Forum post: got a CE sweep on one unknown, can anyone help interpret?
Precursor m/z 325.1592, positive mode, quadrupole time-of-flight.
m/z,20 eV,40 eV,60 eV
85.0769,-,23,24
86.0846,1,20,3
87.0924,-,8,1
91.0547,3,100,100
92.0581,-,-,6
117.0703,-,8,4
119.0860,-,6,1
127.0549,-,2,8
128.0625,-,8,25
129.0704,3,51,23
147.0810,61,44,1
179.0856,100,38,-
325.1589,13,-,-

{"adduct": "[M+H]+", "fragments": "147.0810 C10H11O+; 129.0704 C10H9+; 128.0625 C10H8+; 91.0547 C7H7+; 86.0846 C4H10N2+; 85.0769 C4H9N2+", "formula": "C16H24N2O3S", "smiles": "CCS(=O)(=O)N1CCN(C(=O)CCCc2ccccc2)CC1", "name": "1-[4-(ethanesulfonyl)piperazin-1-yl]-4-phenylbutan-1-one"}
